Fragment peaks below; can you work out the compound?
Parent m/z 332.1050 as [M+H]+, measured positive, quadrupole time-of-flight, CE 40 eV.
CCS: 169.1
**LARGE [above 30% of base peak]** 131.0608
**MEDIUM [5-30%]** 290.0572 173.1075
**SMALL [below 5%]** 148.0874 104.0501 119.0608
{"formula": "C14H16F3N3OS", "smiles": "CC(C)n1c(CNC(=O)CSC(F)(F)F)nc2ccccc21"}
